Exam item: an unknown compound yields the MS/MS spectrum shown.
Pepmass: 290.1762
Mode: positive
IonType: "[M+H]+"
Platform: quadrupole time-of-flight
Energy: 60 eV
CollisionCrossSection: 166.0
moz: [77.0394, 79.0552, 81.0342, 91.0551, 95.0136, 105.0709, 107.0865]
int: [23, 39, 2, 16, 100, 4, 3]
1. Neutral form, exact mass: 289.1678
2. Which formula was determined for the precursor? C17H24NO3+
3. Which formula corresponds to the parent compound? C17H23NO3
4. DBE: 7
5. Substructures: amide, morpholine, furan
6. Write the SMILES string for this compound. CC1(C)CN(C(=O)c2ccco2)CC2(CC3CCC2C3)O1
